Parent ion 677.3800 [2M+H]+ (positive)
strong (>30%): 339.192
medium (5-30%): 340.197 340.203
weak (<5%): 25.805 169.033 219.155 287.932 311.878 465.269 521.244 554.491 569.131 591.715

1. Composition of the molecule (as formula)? C18H22N6O
2. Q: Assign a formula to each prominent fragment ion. 339.192 C18H23N6O+
3. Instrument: Bruker timsTOF Pro 2
4. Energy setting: 40 eV
5. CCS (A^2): 244.8
